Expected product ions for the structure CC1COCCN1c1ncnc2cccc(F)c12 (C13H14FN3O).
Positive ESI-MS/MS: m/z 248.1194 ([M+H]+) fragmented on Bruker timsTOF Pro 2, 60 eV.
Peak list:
{"msms": [[95.029,57],[100.019,30],[109.045,55],[122.040,34],[126.034,75],[127.032,32],[135.048,32],[146.040,100],[147.037,52],[163.067,80],[170.071,35]]}
